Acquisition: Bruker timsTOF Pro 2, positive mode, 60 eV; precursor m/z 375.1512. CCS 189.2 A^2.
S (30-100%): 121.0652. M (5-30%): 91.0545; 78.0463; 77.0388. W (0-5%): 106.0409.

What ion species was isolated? [M+H]+
Identify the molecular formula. C20H20F2N2O3
Structure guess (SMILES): COc1ccc(CN2CCC(NC(=O)Cc3cc(F)ccc3F)C2=O)cc1
Compound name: 2-(2,5-difluorophenyl)-N-{1-[(4-methoxyphenyl)methyl]-2-oxopyrrolidin-3-yl}acetamide
